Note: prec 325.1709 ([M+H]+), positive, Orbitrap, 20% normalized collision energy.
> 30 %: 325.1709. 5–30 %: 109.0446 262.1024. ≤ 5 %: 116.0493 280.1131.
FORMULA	C20H21FN2O
SMILES	N#Cc1ccc2c(c1)COC2(CCCN(C)C)c1ccc(F)cc1
NAME	Escitalopram
